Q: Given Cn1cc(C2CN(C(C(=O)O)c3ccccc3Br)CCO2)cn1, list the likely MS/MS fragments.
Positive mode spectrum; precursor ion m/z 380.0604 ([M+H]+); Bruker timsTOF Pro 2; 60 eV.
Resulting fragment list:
**LARGE [30-100%]** 134.0369	136.0877
**MEDIUM [5-30%]** 78.0469	80.0507	95.0612	106.0421	107.0610	109.0765	123.0798
**SMALL [0-5%]** 83.0610	119.0603	121.0646	124.0872	125.0713	126.0768
CCS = 179.6
